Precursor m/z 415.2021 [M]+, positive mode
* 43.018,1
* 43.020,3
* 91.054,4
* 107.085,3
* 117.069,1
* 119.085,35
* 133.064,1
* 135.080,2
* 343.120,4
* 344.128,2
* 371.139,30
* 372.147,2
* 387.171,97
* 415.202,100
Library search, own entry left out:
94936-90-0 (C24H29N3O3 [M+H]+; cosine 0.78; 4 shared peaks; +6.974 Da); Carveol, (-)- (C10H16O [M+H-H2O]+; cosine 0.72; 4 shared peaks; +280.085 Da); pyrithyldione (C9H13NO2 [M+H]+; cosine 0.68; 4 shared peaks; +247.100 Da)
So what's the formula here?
C26H27N2O3+
What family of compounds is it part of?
Organoheterocyclic compounds > Benzopyrans > 1-benzopyrans
Structural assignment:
CCOC(=O)c1ccccc1-c1c2ccc(=[N+](C)C)cc-2oc2cc(N(C)C)ccc12
Proposed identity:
tetramethylrhodamine ethyl ester(1+)
Instrument:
Orbitrap ID-X
Collision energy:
stepped or merged NCE 20/45/60
